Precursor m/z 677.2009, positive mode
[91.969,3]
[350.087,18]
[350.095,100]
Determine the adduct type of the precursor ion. [2M+Na]+
What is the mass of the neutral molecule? 327.1053
Molecular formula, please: C14H18FN3O3S
Identify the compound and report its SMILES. CC(C)(C)c1nc(CN(c2ccccc2F)S(C)(=O)=O)no1
Instrument: Bruker timsTOF Pro 2
Which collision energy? 40 eV
CCS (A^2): 241.5
